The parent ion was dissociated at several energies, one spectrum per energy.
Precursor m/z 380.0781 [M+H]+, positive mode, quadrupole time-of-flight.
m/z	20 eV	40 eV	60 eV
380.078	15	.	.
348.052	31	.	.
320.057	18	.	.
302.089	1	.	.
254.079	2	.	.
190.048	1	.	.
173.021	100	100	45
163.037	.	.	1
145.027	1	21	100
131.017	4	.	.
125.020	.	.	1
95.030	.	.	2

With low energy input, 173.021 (C8H4F3O+) is the prominent product ion; with high energy input, 145.027 (C7H4F3+) is.
1. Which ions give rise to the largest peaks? 348.052 C14H13F3NO4S+, 320.057 C13H13F3NO3S+, 173.021 C8H4F3O+, 145.027 C7H4F3+
2. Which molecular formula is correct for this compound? C15H16F3NO5S
3. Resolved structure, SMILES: COC(=O)C1(NC(=O)c2ccc(C(F)(F)F)cc2)CCS(=O)(=O)CC1
